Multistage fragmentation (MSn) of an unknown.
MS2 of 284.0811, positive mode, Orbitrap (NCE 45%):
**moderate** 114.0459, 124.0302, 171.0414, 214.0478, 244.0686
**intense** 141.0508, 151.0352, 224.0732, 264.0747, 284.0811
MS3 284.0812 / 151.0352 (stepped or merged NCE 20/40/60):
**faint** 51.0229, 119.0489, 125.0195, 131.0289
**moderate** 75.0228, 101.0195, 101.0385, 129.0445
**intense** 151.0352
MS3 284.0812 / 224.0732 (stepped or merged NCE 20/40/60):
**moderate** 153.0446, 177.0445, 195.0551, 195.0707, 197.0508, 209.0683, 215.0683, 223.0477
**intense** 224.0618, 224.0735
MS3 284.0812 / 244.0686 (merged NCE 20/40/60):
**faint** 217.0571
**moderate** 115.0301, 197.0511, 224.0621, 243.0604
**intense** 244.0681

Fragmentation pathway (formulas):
C13H10F4N3+, minus C4H5F2N3 gives C9H5F2+
C13H10F4N3+, minus F2H2 gives C13H8F2N3+
What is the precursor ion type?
[M+H-H2O]+
From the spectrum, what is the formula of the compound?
C13H11F4N3O
SMILES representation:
OC(CNc1ncc(F)cn1)c1ccc(C(F)(F)F)cc1
